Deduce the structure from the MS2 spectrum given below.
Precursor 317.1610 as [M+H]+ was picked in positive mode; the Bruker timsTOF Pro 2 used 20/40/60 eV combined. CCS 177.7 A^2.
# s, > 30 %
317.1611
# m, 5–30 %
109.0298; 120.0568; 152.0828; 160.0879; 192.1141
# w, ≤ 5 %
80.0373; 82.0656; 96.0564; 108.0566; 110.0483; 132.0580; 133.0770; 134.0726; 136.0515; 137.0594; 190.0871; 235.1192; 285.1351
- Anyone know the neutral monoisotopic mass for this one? 316.1535
- Give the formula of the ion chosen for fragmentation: C16H21N4O3+
- Which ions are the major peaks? 192.1141 C10H14N3O+; 160.0879 C9H10N3+; 152.0828 C7H10N3O+; 120.0568 C6H6N3+; 109.0298 C6H5O2+
- Which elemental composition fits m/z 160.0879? C9H10N3+
- For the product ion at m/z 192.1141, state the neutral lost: C6H7NO2
- Give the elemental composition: C16H20N4O3
- rdbe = 9
- Notes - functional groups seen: amide, methoxy, aniline nitrogen, pyrrolidine, furan, pyrimidine
- Structure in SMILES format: COC1CC(CNC(=O)c2occc2C)N(c2ccncn2)C1
